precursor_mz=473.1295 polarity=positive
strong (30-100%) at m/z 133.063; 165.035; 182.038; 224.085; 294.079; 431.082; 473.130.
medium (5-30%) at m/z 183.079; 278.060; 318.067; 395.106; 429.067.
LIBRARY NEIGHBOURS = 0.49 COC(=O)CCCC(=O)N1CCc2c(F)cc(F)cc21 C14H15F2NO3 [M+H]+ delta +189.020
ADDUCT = [M+H]+
CANDIDATE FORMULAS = C27H22Cl2N4 (+0.2 ppm), C14H25F5N4O4S2 (-3.2 ppm), C13H20F4N10OS2 (+4.9 ppm); 200 CHNOPSFCl formulas within 5 ppm
FORMULA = C27H22Cl2N4
NEUTRAL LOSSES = C3H6 (propene) to 431.082
CLASS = Benzodiazines
NAME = clofazimine
SMILES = CC(C)N=c1cc2n(-c3ccc(Cl)cc3)c3ccccc3nc-2cc1Nc1ccc(Cl)cc1
INSTRUMENT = Orbitrap ID-X, MSn scans merged into one pseudo-MS2
COLLISION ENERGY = stepped or merged NCE 20/40/60
